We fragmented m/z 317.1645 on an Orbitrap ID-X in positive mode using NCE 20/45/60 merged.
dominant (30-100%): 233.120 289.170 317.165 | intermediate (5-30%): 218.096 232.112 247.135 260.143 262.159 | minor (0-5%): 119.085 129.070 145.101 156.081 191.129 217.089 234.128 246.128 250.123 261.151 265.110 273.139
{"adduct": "[M+H]+", "formula": "C21H20N2O", "smiles": "Cc1ccc(-c2cc(C(=O)NC3CC3)c3ccccc3n2)c(C)c1"}
